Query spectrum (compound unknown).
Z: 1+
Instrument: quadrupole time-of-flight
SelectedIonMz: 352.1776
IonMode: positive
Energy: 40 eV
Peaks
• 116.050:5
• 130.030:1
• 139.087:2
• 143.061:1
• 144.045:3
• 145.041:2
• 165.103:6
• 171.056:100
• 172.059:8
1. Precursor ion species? [M+H]+
2. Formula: C19H21N5O2
3. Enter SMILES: Cc1nnc(C2CCCN(C(=O)c3ccnn3-c3ccccc3)C2C)o1
